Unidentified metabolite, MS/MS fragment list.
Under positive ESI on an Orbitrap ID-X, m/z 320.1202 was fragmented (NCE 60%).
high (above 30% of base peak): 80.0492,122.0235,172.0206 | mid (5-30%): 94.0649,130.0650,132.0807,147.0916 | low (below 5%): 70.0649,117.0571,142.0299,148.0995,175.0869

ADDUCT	[M+H]+
FORMULA	C16H15F2N3O2
GROUPS	amide, pyridine, pyrrolidine
SMILES	O=C(c1ccc(OC(F)F)nc1)N1CCCC1c1ccncc1
